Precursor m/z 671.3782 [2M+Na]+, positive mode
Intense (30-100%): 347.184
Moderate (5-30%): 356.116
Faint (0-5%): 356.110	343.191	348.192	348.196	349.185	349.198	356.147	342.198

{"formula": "C19H24N4O", "precursor_ion": "C38H48N8NaO2+", "groups": "amide, tertiary amine, benzene ring, piperazine, imidazole", "smiles": "CN1CCN(C(=O)c2cccc3c2CCC3)CC1c1nccn1C", "instrument": "Bruker timsTOF Pro 2", "collision_energy": "40 eV", "ccs": "255.6"}
